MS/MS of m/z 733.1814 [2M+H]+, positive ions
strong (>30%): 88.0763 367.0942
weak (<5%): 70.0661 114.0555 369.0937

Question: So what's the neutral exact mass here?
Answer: 366.0861
Question: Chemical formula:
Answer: C14H17F3N2O4S
Question: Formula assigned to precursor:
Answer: C28H35F6N4O8S2+
Question: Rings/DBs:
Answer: 6
Question: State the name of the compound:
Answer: N-{[3-methanesulfonyl-5-(trifluoromethyl)phenyl]methyl}morpholine-4-carboxamide
Question: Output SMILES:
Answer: CS(=O)(=O)c1cc(CNC(=O)N2CCOCC2)cc(C(F)(F)F)c1
Question: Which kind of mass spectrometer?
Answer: Bruker timsTOF Pro 2
Question: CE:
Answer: 40 eV
Question: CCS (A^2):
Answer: 240.7
